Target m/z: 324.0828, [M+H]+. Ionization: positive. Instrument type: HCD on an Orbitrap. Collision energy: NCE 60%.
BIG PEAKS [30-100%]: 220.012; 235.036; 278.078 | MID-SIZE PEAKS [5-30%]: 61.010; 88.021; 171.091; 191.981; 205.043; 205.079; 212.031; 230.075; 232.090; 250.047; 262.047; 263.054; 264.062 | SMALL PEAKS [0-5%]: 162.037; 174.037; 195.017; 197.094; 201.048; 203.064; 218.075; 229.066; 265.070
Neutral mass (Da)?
323.0762
Candidate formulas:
C13H13N3O7 (+0.5 ppm), C11H15F2N3O4S (+1.2 ppm), C14H17N3O2S2 (-2.2 ppm); 37 CHNOPSFCl formulas within 5 ppm
Q: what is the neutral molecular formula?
C14H17N3O2S2
Formula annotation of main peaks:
278.078 C13H16N3S2+, 262.047 C12H12N3S2+, 235.036 C11H11N2S2+, 230.075 C12H12N3S+, 220.012 C10H8N2S2+
Q: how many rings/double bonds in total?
8
Compound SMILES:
N(C)(CC(=O)O)c1nc(SC)nc2sc3c(c12)CCCC3
